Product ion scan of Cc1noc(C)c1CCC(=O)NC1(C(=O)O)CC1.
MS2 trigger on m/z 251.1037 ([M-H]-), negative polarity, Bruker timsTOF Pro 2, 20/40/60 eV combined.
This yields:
**ABUNDANT (above 30% of base peak)** 100.0396	251.1034
**LESS ABUNDANT (5-30%)** 83.0491	124.0765	207.1139
**LOW ABUNDANCE (below 5%)** 96.0444	98.0603	106.0652	109.0286	150.0557
Collision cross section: 161.2
